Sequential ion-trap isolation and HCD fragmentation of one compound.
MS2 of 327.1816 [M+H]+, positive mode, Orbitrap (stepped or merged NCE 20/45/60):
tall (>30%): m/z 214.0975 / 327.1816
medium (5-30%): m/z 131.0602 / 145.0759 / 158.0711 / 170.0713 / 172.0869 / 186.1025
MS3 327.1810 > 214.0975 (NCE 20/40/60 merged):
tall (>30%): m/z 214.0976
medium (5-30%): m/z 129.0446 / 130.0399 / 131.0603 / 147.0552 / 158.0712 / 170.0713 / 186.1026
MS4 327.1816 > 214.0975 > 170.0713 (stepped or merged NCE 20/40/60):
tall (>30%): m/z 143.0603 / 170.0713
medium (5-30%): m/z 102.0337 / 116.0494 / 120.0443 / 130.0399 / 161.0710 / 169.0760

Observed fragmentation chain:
C18H23N4O2+ -(C6H11NO)-> C12H12N3O+ -(C2H4O)-> C10H8N3+
1. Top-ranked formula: C18H22N4O2
2. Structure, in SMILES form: O=C(C1CN(c2cnc3ccccc3n2)CCO1)N1CCCCC1
